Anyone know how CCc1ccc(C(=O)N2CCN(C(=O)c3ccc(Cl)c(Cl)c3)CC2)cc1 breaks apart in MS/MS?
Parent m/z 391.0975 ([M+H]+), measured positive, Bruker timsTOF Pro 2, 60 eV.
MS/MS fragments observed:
Mz 172.9584 Int 17; Mz 144.9613 Int 23 "C6H3Cl2+"; Mz 133.0653 Int 100 "C9H9O+"; Mz 105.0702 Int 99 "C8H9+"; Mz 103.0545 Int 39 "C8H7+"; Mz 79.0542 Int 53 "C6H7+"; Mz 77.0386 Int 33 "C6H5+"
CCS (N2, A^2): 200.4
